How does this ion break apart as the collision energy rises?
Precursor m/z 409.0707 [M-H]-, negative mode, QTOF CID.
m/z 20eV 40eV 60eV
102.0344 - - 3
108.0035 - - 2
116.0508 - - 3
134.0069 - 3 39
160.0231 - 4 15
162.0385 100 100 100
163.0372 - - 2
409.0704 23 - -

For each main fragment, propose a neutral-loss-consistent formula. 162.0385 C9H8NS-, 160.0231 C9H6NS-, 134.0069 C7H4NS-. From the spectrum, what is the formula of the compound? C18H19FN2O4S2. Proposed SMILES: COc1cc(F)c(S(=O)(=O)NCC(C)c2nc3ccccc3s2)cc1OC.
